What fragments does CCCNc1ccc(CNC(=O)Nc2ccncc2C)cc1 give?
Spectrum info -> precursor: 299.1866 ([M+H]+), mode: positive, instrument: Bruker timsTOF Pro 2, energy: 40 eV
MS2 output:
strong (>30%): 109.077 [C6H9N2+] 148.113 [C10H14N+]
medium (5-30%): 106.066 [C7H8N+] 135.056 [C7H7N2O+]
weak (<5%): 119.074 [C8H9N+]
